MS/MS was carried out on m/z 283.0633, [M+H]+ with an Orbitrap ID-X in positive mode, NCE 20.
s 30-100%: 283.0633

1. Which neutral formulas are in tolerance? C16H11ClN2O (+0.1 ppm), C15H11N2O2P (+0.7 ppm), C8H13Cl2FN6 (-0.9 ppm), C6H9ClF2N8O (+1.5 ppm), C13H12ClFN2O2 (-3.9 ppm); 22 CHNOPSFCl formulas within 5 ppm
2. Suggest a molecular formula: C16H11ClN2O
